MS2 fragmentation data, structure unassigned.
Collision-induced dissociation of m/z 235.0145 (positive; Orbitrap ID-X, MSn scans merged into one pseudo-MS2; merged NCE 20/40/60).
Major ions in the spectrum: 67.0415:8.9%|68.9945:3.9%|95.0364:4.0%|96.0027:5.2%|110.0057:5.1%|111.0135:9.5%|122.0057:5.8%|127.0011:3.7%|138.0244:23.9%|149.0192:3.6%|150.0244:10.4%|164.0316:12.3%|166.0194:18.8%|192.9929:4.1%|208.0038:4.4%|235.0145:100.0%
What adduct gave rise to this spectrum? [M+H]+
Monoisotopic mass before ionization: 234.0075
Elemental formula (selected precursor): C8H6F3N2OS+
Annotate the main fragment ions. 166.0194 C7H6N2OS+, 150.0244 C7H6N2S+, 138.0244 C6H6N2S+, 122.0057 C6H4NS+, 68.9945 CF3+
Fragment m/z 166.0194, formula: C7H6N2OS+
Neutral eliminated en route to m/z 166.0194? CF3
Which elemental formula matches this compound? C8H5F3N2OS
rdbe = 6
Which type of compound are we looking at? Organoheterocyclic compounds / Benzothiazoles
Functional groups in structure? benzene ring; thiazole; trifluoromethyl
Translate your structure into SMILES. FC(F)(F)Oc1ccc2nc(N)sc2c1
What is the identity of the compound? riluzole
